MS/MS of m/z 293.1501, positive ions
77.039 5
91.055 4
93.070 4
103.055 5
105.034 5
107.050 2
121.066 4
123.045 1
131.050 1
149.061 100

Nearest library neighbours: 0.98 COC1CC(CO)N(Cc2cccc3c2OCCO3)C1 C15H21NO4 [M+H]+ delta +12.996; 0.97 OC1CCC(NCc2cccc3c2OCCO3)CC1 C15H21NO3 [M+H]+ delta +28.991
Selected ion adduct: [M+H]+
Give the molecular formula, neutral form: C15H20N2O4
Best-matching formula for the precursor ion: C15H21N2O4+
Structure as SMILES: CC1OCCN(Cc2cccc3c2OCCO3)C1C(N)=O
MS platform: Bruker timsTOF Pro 2
Energy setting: 40 eV
CCS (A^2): 162.1
